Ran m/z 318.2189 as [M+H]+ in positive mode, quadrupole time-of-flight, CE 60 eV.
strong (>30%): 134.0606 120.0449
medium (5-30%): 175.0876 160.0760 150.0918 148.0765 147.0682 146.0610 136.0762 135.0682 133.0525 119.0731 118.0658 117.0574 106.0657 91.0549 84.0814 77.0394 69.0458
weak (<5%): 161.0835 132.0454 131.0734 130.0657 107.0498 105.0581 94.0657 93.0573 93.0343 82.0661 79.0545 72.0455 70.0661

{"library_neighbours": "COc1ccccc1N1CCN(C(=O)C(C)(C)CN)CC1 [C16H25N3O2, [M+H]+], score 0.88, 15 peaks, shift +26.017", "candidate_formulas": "C17H32ClNO2 (-1.7 ppm), C18H27N3O2 (+4.1 ppm), C13H28ClN7 (+6.8 ppm), C15H28F5N (-8.1 ppm), C23H27N (-8.6 ppm); 13 CHNOPSFCl formulas within 10 ppm", "formula": "C18H27N3O2", "diagnostic_ions": "77.0394 = phenyl", "smiles": "COc1ccccc1N1CCC(C)N(CC(=O)NC2CC2)CC1"}
